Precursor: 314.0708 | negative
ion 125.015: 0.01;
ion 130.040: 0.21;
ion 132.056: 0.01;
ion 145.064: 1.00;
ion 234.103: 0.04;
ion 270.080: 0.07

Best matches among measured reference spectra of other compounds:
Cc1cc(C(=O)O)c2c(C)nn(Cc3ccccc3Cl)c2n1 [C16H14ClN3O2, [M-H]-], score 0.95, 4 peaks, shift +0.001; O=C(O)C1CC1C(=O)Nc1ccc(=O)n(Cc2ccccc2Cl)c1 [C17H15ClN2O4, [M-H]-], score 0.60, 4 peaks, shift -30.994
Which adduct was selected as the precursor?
[M-H]-
Formulas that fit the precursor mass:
C16H14ClN3O2 (+2.0 ppm), C22H9N3 (-5.0 ppm), C10H14F4N3O2P (+6.7 ppm), C13H14FNO7 (+8.4 ppm); 56 CHNOPSFCl formulas within 10 ppm
Anyone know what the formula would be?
C16H14ClN3O2
Annotated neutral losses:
CO2 (carbon dioxide) to 270.080
How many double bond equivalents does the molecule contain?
11
Compound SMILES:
c1cc(Cn2nc(C)c3c(C(=O)O)cc(C)nc32)ccc1Cl
Name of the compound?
1-[(4-chlorophenyl)methyl]-3,6-dimethyl-1H-pyrazolo[3,4-b]pyridine-4-carboxylic acid
MS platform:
Bruker timsTOF Pro 2
Energy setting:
40 eV
Collision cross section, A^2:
192.1
